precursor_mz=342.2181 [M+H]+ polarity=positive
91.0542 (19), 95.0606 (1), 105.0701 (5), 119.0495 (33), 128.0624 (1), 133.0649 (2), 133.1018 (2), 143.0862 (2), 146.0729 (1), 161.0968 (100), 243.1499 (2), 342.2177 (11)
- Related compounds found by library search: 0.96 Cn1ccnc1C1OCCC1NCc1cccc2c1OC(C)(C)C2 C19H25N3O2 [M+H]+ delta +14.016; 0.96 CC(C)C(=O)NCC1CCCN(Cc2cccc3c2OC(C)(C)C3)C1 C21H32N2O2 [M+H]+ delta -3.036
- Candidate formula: C20H27N3O2
- Which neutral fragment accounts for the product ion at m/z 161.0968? C9H15N3O
- Enter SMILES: Cn1cc(C2OCCCC2NCc2cccc3c2OC(C)(C)C3)cn1
- Molecule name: (2R,3S)-N-[(2,2-dimethyl-2,3-dihydro-1-benzofuran-7-yl)methyl]-2-(1-methyl-1H-pyrazol-4-yl)oxan-3-amine
- MS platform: Bruker timsTOF Pro 2
- Which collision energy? 20/40/60 eV combined
- Collision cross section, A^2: 182.7
